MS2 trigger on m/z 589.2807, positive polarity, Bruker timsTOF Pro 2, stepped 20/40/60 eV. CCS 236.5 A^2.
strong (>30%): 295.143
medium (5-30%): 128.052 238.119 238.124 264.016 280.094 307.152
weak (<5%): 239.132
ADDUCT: [2M+H]+
FORMULA: C18H18N2O2
PRECURSOR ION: C36H37N4O4+
FRAGMENTS: 295.143 C18H19N2O2+; 238.124 C16H16NO+
GROUPS: lactam, aniline nitrogen, benzene ring
SMILES: c1ccc(NC2CCNC2=O)cc1-c1ccc2c(c1)CCO2
